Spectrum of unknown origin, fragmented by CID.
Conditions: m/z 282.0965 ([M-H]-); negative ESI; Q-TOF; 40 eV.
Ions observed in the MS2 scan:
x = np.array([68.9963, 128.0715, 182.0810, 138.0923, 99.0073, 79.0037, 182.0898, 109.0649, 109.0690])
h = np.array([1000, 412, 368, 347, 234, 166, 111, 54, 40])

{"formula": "C11H16F3NO4", "smiles": "O=C(O)C1CCN(C(=O)CCOCC(F)(F)F)CC1"}
